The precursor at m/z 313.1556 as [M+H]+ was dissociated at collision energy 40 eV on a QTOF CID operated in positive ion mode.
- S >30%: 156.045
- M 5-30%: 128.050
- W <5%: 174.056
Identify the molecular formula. C18H20N2O3
Give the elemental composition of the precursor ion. C18H21N2O3+
Fragment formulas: 156.045 C10H6NO+, 128.050 C9H6N+
Inferred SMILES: O=C(O)CN(C(=O)c1cccc2cccnc12)C1CCCCC1
